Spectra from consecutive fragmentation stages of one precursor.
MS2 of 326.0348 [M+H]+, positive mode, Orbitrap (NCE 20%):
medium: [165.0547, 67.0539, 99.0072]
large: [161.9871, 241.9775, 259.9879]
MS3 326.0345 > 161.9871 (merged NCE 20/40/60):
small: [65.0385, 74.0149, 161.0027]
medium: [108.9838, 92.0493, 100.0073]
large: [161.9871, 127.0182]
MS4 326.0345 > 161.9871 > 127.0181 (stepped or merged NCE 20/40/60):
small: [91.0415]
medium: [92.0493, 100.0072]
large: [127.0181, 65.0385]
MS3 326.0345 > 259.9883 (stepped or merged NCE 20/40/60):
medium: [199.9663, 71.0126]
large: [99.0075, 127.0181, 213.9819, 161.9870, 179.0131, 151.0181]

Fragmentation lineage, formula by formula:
C15H14Cl2NO3+ -(C9H8O3)-> C6H6Cl2N+ -(Cl)-> C6H6ClN+
C15H14Cl2NO3+ -(C5H6)-> C10H8Cl2NO3+
- Suggest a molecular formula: C15H13Cl2NO3
- Give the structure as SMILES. O=C(O)C1C2C=CC(C2)C1C(=O)Nc1ccc(Cl)c(Cl)c1
